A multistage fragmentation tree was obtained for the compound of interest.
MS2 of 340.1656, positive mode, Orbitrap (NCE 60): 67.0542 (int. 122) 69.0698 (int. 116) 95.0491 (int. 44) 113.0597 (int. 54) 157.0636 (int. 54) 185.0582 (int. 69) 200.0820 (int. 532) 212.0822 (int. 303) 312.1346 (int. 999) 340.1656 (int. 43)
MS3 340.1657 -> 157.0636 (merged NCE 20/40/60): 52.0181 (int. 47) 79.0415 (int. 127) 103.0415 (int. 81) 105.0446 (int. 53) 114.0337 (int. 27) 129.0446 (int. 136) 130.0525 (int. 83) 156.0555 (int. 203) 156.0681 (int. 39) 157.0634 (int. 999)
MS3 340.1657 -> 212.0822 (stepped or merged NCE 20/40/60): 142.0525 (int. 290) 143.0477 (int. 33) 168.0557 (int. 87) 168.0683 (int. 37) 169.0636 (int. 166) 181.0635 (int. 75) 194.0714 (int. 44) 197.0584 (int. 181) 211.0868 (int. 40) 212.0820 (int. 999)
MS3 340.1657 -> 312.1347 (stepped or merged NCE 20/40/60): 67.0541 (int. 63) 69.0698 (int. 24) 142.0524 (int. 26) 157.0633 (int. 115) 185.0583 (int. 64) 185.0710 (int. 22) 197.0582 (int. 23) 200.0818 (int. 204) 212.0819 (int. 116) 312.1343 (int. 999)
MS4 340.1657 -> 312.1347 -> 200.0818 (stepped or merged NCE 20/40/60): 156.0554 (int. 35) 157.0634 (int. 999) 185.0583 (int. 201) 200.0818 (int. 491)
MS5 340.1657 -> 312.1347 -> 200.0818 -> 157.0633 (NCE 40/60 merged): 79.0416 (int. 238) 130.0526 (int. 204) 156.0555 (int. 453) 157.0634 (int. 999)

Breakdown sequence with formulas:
C19H22N3O3+ -(C10H15O3)-> C9H7N3+
C19H22N3O3+ -(C7H12O2)-> C12H10N3O+
C19H22N3O3+ -(C2H4)-> C17H18N3O3+ -(C6H8O2)-> C11H10N3O+ -(C2H3O)-> C9H7N3+
Question: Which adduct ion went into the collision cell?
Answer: [M+H]+
Question: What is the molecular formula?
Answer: C19H21N3O3
Question: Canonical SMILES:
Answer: CCOC(=O)C1CCN(c2c(C#N)cnc3cc(OC)ccc23)CC1
